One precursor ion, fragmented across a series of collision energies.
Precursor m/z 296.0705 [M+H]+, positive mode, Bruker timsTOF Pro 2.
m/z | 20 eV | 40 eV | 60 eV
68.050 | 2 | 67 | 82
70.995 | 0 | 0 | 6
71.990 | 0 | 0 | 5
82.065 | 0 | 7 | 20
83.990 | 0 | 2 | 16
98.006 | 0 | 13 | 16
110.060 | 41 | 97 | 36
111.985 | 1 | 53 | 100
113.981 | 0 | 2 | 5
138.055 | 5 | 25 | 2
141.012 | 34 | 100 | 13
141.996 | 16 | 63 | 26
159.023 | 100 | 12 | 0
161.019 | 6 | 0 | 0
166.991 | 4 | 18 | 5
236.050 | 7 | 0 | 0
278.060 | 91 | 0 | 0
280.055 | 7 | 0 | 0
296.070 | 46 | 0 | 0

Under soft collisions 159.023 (C5H7N2O2S+) leads; under hard collisions 111.985 (C4H2NOS+) leads.
What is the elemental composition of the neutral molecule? C12H13N3O4S. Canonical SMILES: Cc1noc(C)c1CC(=O)NCc1nc(C(=O)O)cs1.
